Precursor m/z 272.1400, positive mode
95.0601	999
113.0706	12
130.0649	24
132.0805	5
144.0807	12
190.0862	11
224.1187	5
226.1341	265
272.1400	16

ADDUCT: [M+H]+
CANDIDATE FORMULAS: C15H17N3O2 (+2.4 ppm), C13H22NO3P (-3.7 ppm), C12H21ClF3N (+4.7 ppm); 10 CHNOPSFCl formulas within 5 ppm
FORMULA: C15H17N3O2
SMILES: Cn1ccc(CN2CCC(C(=O)O)c3ccccc32)n1
NAME: 1-[(1-methyl-1H-pyrazol-3-yl)methyl]-1,2,3,4-tetrahydroquinoline-4-carboxylic acid
INSTRUMENT: Orbitrap ID-X
COLLISION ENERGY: NCE 30%
